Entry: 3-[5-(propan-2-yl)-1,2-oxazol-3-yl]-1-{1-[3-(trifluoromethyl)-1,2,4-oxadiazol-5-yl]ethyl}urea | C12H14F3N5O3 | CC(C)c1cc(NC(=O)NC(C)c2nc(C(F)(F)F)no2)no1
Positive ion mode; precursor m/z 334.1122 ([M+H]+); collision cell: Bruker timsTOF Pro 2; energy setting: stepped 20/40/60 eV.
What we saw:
153.066 | 100 C7H9N2O2+; 127.087 | 41 C6H11N2O+; 334.112 | 18 C12H15F3N5O3+; 196.108 | 7 C9H14N3O2+; 69.993 | 3; 82.066 | 3 C5H8N+; 72.081 | 3; 182.054 | 2 C5H7F3N3O+; 99.092 | 2 C5H11N2+; 85.040 | 2 C3H5N2O+
Collision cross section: 173.6
